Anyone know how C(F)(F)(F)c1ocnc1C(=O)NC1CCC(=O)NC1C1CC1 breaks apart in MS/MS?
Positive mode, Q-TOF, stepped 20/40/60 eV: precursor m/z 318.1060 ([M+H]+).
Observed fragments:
m/z,Height,label
77.0393,21,
91.0547,21,C7H7+
93.0707,29,
111.0811,13,C7H11O+
113.9993,25,
121.0658,23,
138.0924,88,
163.9964,100,C5HF3NO2+
181.0231,23,C5H4F3N2O2+
273.0854,50,C12H12F3N2O2+
301.0804,62,C13H12F3N2O3+
318.1070,26,C13H15F3N3O3+
